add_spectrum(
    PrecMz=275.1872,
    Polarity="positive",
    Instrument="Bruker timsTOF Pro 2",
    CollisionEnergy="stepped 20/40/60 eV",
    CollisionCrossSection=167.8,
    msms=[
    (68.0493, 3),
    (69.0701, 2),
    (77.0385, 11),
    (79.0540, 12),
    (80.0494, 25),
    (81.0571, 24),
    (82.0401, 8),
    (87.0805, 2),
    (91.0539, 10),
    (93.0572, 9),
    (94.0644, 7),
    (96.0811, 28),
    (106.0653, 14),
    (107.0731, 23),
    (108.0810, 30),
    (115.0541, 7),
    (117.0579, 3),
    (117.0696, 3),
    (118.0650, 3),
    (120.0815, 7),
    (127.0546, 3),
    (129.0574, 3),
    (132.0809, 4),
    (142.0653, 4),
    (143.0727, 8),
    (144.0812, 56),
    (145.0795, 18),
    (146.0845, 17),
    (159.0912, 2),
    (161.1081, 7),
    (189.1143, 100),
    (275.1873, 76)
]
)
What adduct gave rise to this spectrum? [M+H]+. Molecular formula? C15H22N4O. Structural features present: alcohol, secondary amine, benzene ring. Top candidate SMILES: CCC(NCc1cn(-c2ccccc2C)nn1)C(C)O.
